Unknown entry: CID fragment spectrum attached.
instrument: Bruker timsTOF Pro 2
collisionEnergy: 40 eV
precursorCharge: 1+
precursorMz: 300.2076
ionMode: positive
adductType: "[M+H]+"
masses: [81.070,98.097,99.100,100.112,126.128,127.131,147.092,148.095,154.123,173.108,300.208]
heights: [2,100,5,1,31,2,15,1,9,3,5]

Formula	C18H25N3O
Smiles	Cc1cc2ncn(C(C)C(=O)N3CCCCCC3)c2cc1C
